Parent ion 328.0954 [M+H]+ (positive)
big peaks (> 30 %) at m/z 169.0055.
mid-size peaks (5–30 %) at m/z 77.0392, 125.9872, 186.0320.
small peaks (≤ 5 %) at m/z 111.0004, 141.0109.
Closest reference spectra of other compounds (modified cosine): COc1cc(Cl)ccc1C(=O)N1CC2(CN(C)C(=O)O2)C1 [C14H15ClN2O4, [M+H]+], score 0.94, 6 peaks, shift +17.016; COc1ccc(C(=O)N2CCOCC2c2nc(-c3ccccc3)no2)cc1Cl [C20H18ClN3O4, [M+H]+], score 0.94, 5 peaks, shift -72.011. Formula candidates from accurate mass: C15H18ClNO5 (+2.4 ppm), C12H15FN5O3P (-4.7 ppm), C10H19Cl2N5O3 (+5.0 ppm); 65 CHNOPSFCl formulas within 10 ppm. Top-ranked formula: C15H18ClNO5. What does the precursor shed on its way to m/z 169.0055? C7H13NO3. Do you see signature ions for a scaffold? 77.0392 = phenyl. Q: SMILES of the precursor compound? COc1ccc(C(=O)NC2(CC(=O)O)CCOCC2)c(Cl)c1. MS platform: Bruker timsTOF Pro 2. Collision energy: stepped 20/40/60 eV. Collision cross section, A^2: 170.2.
